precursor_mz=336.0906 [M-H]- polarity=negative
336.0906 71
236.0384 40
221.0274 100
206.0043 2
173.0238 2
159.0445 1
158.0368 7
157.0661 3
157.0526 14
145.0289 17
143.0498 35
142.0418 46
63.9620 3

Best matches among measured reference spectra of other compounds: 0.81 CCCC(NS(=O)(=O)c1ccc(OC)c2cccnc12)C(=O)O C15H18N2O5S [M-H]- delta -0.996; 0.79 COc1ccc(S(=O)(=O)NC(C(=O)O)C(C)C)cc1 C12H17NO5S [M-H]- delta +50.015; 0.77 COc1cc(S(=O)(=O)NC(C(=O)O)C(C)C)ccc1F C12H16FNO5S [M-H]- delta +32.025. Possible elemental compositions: C18H16N3O2P (-0.4 ppm), C16H19NO5S (-1.5 ppm), C12H12F5N5O (+5.0 ppm); 36 CHNOPSFCl formulas within 5 ppm. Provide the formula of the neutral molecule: C16H19NO5S. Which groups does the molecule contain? carboxylic acid; methoxy; sulfonamide; benzene ring. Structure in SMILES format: COc1ccc(S(=O)(=O)NC(C(=O)O)C(C)C)c2ccccc12. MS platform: Orbitrap ID-X. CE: NCE 20/30/60 merged.
